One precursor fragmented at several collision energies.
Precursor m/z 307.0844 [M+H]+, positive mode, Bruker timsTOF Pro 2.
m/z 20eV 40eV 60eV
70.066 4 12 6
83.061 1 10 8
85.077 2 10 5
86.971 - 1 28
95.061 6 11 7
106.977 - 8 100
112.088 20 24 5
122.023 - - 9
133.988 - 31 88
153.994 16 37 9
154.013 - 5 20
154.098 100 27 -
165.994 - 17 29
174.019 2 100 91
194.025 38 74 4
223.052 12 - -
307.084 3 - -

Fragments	223.052 C8H10F3N2S+, 194.025 C7H7F3NS+, 165.994 C5H3F3NS+, 154.098 C7H12N3O+, 153.994 C4H3F3NS+, 112.088 C5H10N3+, 70.066 C4H8N+
Formula	C11H13F3N4OS
Smiles	n1c(C(F)(F)F)csc1C(CC)NCc1noc(C)n1
